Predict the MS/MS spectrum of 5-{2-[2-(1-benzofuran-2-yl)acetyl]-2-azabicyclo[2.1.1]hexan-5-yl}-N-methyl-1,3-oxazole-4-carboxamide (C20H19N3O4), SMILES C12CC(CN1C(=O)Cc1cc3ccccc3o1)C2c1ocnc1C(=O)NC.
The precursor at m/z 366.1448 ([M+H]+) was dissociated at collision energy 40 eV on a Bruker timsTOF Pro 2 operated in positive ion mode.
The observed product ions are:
over 30% | 68.0501 [C4H6N+], 110.0242 [C5H4NO2+], 131.0496 [C9H7O+], 134.0240 [C7H4NO2+], 141.0662 [C6H9N2O2+], 165.0663 [C8H9N2O2+], 177.0664 [C9H9N2O2+], 208.1084 [C10H14N3O2+]
